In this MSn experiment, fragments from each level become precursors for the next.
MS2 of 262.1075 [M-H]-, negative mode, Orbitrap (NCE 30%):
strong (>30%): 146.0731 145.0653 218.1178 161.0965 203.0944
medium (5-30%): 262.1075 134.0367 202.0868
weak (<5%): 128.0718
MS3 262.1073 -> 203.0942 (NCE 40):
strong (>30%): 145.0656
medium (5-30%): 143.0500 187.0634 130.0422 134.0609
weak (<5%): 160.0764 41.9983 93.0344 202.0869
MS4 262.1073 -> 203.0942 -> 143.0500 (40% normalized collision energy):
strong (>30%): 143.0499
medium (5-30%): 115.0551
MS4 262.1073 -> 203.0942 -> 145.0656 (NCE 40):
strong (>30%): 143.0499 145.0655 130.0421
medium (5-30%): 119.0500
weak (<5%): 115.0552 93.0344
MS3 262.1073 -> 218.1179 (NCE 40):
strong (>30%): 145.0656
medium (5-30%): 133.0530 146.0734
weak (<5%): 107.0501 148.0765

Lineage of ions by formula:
C14H16NO4- -(C2H3O2)-> C12H13NO2- -(C2H6NO)-> C10H7O-
C14H16NO4- -(C2H3O2)-> C12H13NO2- -(C2H4NO)-> C10H9O-
C14H16NO4- -(CO2)-> C13H16NO2-
{"formula": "C14H17NO4", "name": "2-(4-methoxyphenyl)-1-methyl-6-oxopiperidine-3-carboxylic acid", "smiles": "O=C1CCC(C(=O)O)C(c2ccc(OC)cc2)N1C"}
